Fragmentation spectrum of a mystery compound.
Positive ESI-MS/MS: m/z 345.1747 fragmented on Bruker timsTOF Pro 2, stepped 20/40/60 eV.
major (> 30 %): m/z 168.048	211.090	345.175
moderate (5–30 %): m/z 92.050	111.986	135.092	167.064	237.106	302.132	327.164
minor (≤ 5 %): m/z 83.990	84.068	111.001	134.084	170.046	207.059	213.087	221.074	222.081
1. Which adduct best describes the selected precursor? [M+H]+
2. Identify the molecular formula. C18H24N4OS
3. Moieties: amide, tertiary amine, pyridine, piperazine, thiazole
4. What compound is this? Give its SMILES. CC(C)(C)c1nc(C(=O)N2CCN(Cc3ccccn3)CC2)cs1
